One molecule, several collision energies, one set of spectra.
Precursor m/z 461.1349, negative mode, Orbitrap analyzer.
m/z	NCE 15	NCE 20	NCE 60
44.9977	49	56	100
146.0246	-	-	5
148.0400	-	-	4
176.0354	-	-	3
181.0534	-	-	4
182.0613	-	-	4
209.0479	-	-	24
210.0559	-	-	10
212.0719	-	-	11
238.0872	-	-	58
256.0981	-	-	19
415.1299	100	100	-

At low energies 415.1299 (C24H19N2O5-) dominates the spectrum; 44.9977 (CHO2-) does so at high energies.
Ion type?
[M+HCOO]-
Write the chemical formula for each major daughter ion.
415.1299 C24H19N2O5-; 256.0981 C15H14NO3-; 238.0872 C15H12NO2-; 212.0719 C13H10NO2-; 210.0559 C13H8NO2-; 209.0479 C13H7NO2-; 44.9977 CHO2-
What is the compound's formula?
C24H20N2O5
Name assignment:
N-(1,3-BENZODIOXOL-5-YLMETHYL)-10-ETHYL-11-OXO-10,11-DIHYDRODIBENZO[B,F][1,4]OXAZEPINE-8-CARBOXAMIDE
2D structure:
CCN1C(=O)c2ccccc2Oc2ccc(C(=O)NCc3ccc4c(c3)OCO4)cc21
